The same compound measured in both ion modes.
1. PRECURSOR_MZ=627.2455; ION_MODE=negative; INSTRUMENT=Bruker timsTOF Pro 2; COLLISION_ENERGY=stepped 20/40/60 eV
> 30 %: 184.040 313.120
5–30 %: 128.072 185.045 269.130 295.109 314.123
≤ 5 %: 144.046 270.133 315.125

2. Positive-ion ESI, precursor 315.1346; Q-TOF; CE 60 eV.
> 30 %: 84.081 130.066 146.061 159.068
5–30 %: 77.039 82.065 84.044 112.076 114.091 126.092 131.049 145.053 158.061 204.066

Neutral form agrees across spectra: 314.1264 from 627.2455 as [2M-H]-, 314.1273 from 315.1346 as [M+H]+.
formula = C17H18N2O4
fragments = from the [M+H]+ precursor, 159.068 C10H9NO+, 146.061 C9H8NO+, 130.066 C9H8N+, 112.076 C6H10NO+, 84.081 C5H10N+
name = 1-[2-(4-oxo-1,4-dihydroquinolin-1-yl)acetyl]piperidine-2-carboxylic acid
smiles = O=C(O)C1CCCCN1C(=O)Cn1ccc(=O)c2ccccc21
